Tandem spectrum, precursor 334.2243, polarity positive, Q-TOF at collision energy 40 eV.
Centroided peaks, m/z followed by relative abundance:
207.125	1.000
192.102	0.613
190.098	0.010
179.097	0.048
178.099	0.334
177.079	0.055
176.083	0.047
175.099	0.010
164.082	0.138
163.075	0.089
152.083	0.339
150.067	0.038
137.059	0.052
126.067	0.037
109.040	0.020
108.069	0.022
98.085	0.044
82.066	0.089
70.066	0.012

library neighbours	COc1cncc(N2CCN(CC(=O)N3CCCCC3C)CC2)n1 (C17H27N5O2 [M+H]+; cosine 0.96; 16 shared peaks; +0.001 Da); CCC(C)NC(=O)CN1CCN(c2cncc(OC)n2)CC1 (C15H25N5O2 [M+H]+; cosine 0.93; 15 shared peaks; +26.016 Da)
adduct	[M+H]+
candidate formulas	C17H27N5O2 (+1.6 ppm), C17H35NOS2 (+3.1 ppm), C12H27F4N5O (+5.6 ppm), C17H32FNO2S (+9.7 ppm), C14H28F5N3 (-9.9 ppm); 13 CHNOPSFCl formulas within 10 ppm
formula	C17H27N5O2
groups	amide; methoxy; tertiary amine; piperidine; piperazine
smiles	COc1cncc(N2CCN(CC(=O)N3CCCC(C)C3)CC2)n1
